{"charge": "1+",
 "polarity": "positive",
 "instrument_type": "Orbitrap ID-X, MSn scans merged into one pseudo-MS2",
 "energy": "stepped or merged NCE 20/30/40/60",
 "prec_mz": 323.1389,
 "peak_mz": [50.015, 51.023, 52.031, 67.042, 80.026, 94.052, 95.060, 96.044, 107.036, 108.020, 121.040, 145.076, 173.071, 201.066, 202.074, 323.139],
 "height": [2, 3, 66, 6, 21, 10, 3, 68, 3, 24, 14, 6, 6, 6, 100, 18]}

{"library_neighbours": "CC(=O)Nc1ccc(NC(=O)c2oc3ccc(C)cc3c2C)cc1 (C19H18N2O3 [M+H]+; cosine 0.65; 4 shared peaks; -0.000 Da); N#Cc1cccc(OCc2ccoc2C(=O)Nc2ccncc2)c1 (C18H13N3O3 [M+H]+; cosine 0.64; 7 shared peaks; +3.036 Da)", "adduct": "[M+H]+", "candidate_formulas": "C19H18N2O3 (-0.4 ppm), C9H16F2N8O3 (+0.9 ppm), C15H22F3O2P (+2.1 ppm), C12H24ClN4O2P (-2.8 ppm), C14H18F4N2O2 (+3.7 ppm); 23 CHNOPSFCl formulas within 5 ppm", "formula": "C19H18N2O3", "fragments": "202.074 C11H10N2O2+, 201.066 C11H9N2O2+, 121.040 C6H5N2O+, 108.020 C6H4O2+, 96.044 C5H6NO+, 94.052 C5H6N2+, 80.026 C5H4O+, 52.031 C4H4+", "smiles": "Cc1ccc(C)c(OCc2ccc(C(=O)Nc3ccncc3)o2)c1"}
